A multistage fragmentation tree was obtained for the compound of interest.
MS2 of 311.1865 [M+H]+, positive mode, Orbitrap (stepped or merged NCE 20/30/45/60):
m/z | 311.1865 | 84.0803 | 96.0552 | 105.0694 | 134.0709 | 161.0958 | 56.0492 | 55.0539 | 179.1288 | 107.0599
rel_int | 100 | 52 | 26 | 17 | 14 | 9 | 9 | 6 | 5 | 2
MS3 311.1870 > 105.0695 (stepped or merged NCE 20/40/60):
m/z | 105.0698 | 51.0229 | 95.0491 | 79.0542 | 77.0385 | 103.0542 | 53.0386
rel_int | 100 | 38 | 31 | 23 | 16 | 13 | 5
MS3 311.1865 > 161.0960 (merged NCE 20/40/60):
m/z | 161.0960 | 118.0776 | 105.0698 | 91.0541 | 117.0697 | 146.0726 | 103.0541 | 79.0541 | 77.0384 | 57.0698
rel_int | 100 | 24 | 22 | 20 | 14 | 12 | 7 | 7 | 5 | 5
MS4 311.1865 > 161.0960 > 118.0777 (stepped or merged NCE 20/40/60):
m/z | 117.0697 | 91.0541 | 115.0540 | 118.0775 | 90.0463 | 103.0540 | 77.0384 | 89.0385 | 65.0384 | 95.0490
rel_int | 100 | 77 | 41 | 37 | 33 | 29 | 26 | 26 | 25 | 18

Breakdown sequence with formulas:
C18H23N4O+ -(C10H14N4O)-> C8H9+
C18H23N4O+ -(C7H10N4)-> C11H13O+ -(C2H3O)-> C9H10+
FORMULA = C18H22N4O
SMILES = O=C(CCc1ccccc1)N1CCC(Nc2ccncn2)CC1
